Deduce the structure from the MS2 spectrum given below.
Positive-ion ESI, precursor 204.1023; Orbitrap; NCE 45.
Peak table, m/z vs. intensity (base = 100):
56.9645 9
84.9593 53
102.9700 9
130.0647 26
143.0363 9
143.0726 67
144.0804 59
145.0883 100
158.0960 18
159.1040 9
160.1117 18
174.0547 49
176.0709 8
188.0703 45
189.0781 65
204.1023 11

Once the [M+H]+ adduct is accounted for, M = 204.1023 - 1.0073 = 203.0950 Da.
Exam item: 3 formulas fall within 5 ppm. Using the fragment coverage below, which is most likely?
C5H13N7S -1.4 ppm, 2%
C12H13NO2 +1.9 ppm, 85%
C9H14FNO3 -3.7 ppm, 2%
Evidence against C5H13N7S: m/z 145.0883 is matched only by C10H11N+ from C12H13NO2.
Taking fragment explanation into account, C12H13NO2 ranks highest (+1.9 ppm; RDBE 7).
Annotated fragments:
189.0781 C11H11NO2+, loss of a methyl radical (CH3)
188.0703 C11H10NO2+, loss of CH4
174.0547 C10H8NO2+, loss of C2H6
145.0883 C10H11N+, loss of C2H3O2
144.0804 C10H10N+, loss of acetic acid (C2H4O2)
143.0726 C10H9N+, loss of C2H5O2
130.0647 C9H8N+, loss of C3H6O2; indolylmethyl (quinolinium)
Pretty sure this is CCc1cccc2c(CC(=O)O)c[nH]c12 - formula checks out as C12H13NO2.
